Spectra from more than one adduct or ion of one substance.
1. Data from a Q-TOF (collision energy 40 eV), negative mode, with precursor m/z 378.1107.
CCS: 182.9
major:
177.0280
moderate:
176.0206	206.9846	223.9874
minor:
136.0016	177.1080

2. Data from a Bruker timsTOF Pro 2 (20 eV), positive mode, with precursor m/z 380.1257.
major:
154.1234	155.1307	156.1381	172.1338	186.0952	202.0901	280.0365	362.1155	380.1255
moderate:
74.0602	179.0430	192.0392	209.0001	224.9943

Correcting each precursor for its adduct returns 379.1180 from 378.1107 as [M-H]-, 379.1184 from 380.1257 as [M+H]+.
formula: C15H20F3N3O3S
fragments: from the [M-H]- precursor, 223.9874 C6H3F3N2O2S-; 206.9846 C6H2F3N2OS-; 177.0280 C6H4F3N2O-
smiles: CC(C(=O)NC1CCCCC1)S(=O)Cc1nc(O)cc(C(F)(F)F)n1
name: N-cyclohexyl-2-{[4-hydroxy-6-(trifluoromethyl)pyrimidin-2-yl]methanesulfinyl}propanamide
